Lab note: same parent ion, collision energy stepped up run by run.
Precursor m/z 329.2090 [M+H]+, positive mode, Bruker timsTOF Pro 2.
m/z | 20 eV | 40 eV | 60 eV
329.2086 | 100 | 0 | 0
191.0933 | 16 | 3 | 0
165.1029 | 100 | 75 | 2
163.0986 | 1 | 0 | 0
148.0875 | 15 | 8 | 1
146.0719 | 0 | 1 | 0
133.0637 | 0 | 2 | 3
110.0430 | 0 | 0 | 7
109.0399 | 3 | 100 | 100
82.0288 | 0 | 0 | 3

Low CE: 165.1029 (C9H13N2O+) most intense. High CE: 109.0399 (C5H5N2O+) most intense.
{"formula": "C17H24N6O", "smiles": "Cc1c(C(=O)N2CCCC2c2ccc(N)nn2)cnn1CC(C)C", "name": "6-{1-[5-methyl-1-(2-methylpropyl)-1H-pyrazole-4-carbonyl]pyrrolidin-2-yl}pyridazin-3-amine"}
